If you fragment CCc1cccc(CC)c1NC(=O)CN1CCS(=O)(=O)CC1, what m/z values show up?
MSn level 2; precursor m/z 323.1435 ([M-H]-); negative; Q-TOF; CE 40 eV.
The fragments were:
```
'205.1348': 100
'187.1245': 41
'148.1133': 33
'231.1513': 17
'158.0976': 11
'78.9859': 10
'171.1057': 7
'63.9635': 4
'259.1800': 4
```
CCS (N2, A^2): 177.2
